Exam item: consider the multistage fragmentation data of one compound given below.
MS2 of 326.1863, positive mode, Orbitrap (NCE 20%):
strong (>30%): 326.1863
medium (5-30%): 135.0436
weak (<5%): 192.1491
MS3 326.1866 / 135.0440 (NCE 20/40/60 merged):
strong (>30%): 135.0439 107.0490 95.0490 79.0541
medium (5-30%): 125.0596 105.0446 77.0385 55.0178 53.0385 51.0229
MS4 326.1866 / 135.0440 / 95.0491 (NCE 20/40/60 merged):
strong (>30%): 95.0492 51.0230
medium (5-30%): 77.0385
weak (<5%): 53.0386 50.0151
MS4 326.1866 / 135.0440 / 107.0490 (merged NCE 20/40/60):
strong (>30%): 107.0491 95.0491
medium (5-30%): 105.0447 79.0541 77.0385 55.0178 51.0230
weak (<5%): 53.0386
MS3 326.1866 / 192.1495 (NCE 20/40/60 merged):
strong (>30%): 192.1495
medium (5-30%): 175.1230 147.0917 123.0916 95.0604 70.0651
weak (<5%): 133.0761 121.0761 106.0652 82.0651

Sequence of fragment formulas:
C19H24N3O2+, minus C11H17N3 gives C8H7O2+, minus C2O gives C6H7O+
C19H24N3O2+, minus C11H17N3 gives C8H7O2+, minus CO gives C7H7O+
C19H24N3O2+, minus C8H6O2 gives C11H18N3+
- Ion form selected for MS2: [M+H]+
- Molecular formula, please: C19H23N3O2
- Annotation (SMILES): Cc1ccc(O)cc1C(=O)N1CCCC2c3ncn(C)c3CCC21
